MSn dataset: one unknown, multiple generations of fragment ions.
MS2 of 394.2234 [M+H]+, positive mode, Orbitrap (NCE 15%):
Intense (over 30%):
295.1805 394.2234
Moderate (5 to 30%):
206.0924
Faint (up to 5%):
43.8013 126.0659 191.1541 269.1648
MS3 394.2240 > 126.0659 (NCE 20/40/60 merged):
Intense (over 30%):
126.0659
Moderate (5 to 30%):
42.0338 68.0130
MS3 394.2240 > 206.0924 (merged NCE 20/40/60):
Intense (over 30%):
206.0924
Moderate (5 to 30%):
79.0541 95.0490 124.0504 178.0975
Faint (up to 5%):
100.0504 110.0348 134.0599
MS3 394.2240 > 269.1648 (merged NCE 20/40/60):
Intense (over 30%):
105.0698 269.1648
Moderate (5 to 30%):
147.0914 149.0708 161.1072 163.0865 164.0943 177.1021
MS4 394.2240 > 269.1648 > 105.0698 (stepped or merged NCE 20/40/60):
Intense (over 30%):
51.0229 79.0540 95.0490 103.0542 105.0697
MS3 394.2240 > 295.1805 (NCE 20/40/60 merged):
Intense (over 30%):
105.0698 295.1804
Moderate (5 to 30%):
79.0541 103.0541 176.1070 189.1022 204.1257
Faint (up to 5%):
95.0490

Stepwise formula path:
C22H28N5O2+ -(C12H16N2)-> C10H12N3O2+
1. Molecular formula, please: C22H27N5O2
2. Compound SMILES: Cc1nc2cc(=O)[nH]n2c(C)c1CC(=O)N1CCN(CCc2ccccc2)CC1
